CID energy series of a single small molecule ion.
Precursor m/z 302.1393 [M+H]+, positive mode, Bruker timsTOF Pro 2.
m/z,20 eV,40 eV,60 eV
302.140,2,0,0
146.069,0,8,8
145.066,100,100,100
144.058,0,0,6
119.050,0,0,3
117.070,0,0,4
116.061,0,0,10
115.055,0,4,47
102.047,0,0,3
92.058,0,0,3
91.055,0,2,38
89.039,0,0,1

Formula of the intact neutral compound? C17H19NO4. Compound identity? rac-(3aR,6aR)-5-[(5-methyl-1-benzofuran-2-yl)methyl]-hexahydro-1H-furo[3,4-c]pyrrole-3a-carboxylic acid. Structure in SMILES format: Cc1ccc2oc(CN3CC4COCC4(C(=O)O)C3)cc2c1.
